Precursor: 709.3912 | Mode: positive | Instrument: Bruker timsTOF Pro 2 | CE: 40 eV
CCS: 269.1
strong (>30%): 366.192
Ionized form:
[2M+Na]+
Deduce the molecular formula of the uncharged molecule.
C18H25N5O2
Give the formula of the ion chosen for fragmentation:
C36H50N10NaO4+
